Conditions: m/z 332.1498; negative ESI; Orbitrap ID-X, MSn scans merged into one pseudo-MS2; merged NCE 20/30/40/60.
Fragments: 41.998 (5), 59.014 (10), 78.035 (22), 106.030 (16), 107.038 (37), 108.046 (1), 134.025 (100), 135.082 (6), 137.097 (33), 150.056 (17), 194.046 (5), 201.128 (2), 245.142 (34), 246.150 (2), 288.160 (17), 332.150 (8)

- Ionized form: [M-H]-
- Top-ranked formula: C18H23NO5
- Tentative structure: CC(=O)Oc1ccc(NC(=O)CCC2CCCCC2)c(C(=O)O)c1
